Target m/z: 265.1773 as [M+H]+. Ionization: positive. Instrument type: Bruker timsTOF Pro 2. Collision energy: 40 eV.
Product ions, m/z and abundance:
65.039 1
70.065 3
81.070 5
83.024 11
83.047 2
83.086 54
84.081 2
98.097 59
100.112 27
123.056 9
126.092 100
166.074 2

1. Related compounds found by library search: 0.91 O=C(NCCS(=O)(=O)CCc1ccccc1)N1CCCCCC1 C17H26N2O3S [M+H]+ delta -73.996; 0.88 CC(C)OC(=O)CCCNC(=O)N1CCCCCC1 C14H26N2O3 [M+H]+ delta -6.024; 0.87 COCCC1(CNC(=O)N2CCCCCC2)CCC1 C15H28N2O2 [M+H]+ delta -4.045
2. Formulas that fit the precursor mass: C12H20N6O (+0.6 ppm), C17H22F2 (+4.0 ppm), C10H25N4O2P (-5.6 ppm), C14H29ClS (+8.2 ppm), C16H24O3 (-9.5 ppm); 11 CHNOPSFCl formulas within 10 ppm
3. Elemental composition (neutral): C12H20N6O
4. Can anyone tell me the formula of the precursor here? C12H21N6O+
5. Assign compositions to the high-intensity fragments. 126.092 C7H12NO+; 123.056 C6H7N2O+; 100.112 C6H14N+; 98.097 C6H12N+; 83.086 C6H11+; 83.024 C3H3N2O+; 81.070 C6H9+
6. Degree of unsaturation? 6
7. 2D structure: C1(n2nnnc2CNC(=O)N2CCCC2CC)CC1
8. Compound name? N-[(1-cyclopropyl-1H-1,2,3,4-tetrazol-5-yl)methyl]-2-ethylpyrrolidine-1-carboxamide
